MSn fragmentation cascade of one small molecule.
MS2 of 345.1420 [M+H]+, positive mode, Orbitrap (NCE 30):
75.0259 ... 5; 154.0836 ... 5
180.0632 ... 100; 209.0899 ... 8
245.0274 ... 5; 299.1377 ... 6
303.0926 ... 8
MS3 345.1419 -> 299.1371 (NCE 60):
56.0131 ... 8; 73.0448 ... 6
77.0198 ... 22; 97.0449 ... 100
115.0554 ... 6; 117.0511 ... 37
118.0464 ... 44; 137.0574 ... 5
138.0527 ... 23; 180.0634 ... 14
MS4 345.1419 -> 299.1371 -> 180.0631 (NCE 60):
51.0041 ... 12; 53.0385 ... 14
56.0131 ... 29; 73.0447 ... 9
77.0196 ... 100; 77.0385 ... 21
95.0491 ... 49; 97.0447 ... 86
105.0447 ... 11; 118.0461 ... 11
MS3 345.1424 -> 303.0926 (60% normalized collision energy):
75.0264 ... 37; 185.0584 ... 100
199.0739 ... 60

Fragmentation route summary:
C16H20F3N2O3+ -(CH2O2)-> C15H18F3N2O+ -(C8H9N)-> C7H9F3NO+
C16H20F3N2O3+ -(FH7O)-> C16H13F2N2O2+
{"formula": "C16H19F3N2O3", "smiles": "O=C(O)C(CNC(=O)N1CCC(C(F)(F)F)CC1)c1ccccc1"}
